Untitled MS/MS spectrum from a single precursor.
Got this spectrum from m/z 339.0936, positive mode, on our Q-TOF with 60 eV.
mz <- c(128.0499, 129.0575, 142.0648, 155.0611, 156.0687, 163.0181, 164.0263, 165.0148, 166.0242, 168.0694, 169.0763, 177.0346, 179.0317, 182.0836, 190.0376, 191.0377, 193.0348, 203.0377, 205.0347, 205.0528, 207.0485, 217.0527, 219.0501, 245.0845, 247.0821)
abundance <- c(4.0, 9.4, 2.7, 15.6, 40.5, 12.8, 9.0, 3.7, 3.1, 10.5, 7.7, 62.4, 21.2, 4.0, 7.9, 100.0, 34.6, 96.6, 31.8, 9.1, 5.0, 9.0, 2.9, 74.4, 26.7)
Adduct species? [M+H]+. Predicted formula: C16H19ClN2O2S. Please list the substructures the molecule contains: aniline nitrogen; benzene ring; pyridine; piperidine; aryl chloride. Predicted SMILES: CCS(=O)(=O)C1CCN(c2ccnc3ccc(Cl)cc23)CC1.
